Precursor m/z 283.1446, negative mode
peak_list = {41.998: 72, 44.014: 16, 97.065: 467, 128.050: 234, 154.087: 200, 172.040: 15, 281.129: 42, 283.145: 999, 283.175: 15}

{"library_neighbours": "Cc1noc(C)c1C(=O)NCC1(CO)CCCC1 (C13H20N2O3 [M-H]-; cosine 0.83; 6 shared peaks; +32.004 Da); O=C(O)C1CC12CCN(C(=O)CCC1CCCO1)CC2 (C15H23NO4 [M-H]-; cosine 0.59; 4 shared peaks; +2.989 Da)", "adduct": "[M-H]-", "candidate_formulas": "C9H24N4O4S (+0.2 ppm), C17H20N2O2 (-2.1 ppm), C12H20F4N2O (+2.5 ppm); 11 CHNOPSFCl formulas within 5 ppm", "formula": "C17H20N2O2", "precursor_ion": "C17H19N2O2-", "smiles": "O=C(NCC1(CO)CCCC1)c1ccnc2ccccc12", "instrument": "Orbitrap ID-X", "collision_energy": "stepped or merged NCE 20/30/60"}
